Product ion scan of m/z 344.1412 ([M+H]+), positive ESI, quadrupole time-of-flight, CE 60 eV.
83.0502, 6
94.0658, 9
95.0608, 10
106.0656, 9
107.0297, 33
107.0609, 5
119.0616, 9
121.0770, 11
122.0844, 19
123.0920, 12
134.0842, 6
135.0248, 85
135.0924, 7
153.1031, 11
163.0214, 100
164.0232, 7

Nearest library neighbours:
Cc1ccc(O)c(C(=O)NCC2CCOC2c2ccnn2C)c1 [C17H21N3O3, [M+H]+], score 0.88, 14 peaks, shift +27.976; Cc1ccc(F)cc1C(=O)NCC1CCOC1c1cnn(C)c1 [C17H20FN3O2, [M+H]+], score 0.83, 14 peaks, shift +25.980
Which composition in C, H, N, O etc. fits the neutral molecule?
C18H18FN3O3
Groups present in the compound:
amide, benzene ring, furan, pyrazole, aryl fluoride
Predicted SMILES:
Cn1nccc1C1OCCC1CNC(=O)c1ccc(F)c2occc12
